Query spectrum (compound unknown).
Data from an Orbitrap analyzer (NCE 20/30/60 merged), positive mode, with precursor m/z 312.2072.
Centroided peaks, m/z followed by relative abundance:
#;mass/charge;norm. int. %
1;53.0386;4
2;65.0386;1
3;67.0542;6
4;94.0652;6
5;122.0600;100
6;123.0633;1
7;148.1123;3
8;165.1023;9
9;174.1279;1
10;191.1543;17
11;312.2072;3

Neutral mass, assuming [M+H]+: 312.2072 - 1.0073 = 311.1999 Da.
The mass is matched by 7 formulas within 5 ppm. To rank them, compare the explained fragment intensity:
C19H25N3O +0.5 ppm, 99%
C16H26FN3O2 -3.2 ppm, 99%
C17H30NO2P -4.8 ppm, 82%
C9H23F2N9O +1.8 ppm, 21%
Equal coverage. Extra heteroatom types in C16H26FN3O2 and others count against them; C19H25N3O stands (+0.5 ppm, RDBE 9).
Consistent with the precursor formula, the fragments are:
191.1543 C12H19N2+, loss of C7H7NO
165.1023 C9H13N2O+, loss of C10H13N
148.1123 C10H14N+, loss of C9H12N2O
122.0600 C7H8NO+, loss of C12H18N2
94.0652 C6H8N+, loss of C13H18N2O
53.0386 C4H5+, loss of C15H21N3O
Fragment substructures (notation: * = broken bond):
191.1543 *N1CCNC(c2ccc(CC)cc2)C1
122.0600 *C(=O)c1cc(C)[nH]c1C
94.0652 *c1cc(C)[nH]c1C
Pretty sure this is CCc1ccc(C2CN(C(=O)c3cc(C)[nH]c3C)CCN2)cc1 - formula checks out as C19H25N3O.
